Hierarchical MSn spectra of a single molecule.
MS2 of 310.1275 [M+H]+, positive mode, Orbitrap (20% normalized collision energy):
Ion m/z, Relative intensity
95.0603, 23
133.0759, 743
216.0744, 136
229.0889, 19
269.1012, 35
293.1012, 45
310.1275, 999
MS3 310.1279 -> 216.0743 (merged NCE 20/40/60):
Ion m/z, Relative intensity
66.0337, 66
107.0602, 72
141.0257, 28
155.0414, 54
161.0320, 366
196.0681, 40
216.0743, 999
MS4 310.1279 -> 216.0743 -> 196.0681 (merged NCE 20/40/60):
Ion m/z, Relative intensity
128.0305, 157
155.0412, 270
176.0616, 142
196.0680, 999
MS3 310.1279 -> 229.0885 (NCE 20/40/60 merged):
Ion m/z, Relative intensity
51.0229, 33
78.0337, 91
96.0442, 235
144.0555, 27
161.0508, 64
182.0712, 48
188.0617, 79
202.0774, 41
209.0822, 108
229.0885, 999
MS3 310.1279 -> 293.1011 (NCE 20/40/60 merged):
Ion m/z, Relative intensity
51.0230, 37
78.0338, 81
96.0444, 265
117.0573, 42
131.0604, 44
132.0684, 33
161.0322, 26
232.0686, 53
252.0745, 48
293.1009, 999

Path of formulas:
C14H15F3N5+ -(C5H6N2)-> C9H9F3N3+ -(FH)-> C9H8F2N3+
C14H15F3N5+ -(H3N)-> C14H12F3N4+
- Formula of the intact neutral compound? C14H14F3N5
- Candidate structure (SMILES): Cc1nc(NC2CN(c3ccccn3)C2)cc(C(F)(F)F)n1
- State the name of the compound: 2-methyl-N-[1-(pyridin-2-yl)azetidin-3-yl]-6-(trifluoromethyl)pyrimidin-4-amine
